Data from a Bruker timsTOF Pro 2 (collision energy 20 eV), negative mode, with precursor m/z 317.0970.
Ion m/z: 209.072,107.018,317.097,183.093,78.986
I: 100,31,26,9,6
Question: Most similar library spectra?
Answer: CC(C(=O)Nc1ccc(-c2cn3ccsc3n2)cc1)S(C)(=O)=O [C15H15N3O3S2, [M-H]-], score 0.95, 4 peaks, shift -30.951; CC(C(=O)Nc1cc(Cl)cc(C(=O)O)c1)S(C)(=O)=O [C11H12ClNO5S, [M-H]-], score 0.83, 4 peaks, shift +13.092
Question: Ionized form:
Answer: [M-H]-
Question: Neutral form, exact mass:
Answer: 318.1038
Question: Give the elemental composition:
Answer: C16H18N2O3S
Question: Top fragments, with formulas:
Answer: 209.072 C13H9N2O-, 183.093 C12H11N2-, 107.018 C3H7O2S-
Question: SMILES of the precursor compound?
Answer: c1ccc(NC(=O)C(C)S(C)(=O)=O)c(Nc2ccccc2)c1
